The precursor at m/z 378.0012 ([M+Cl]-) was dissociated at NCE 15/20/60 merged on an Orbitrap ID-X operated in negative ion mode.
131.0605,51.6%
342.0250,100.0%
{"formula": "C16H14BrN3O", "fragments": "342.0250 C16H13BrN3O-", "groups": "urea; benzene ring; indole; aryl bromide", "smiles": "Cc1cc(Br)ccc1NC(=O)Nc1c[nH]c2ccccc12"}
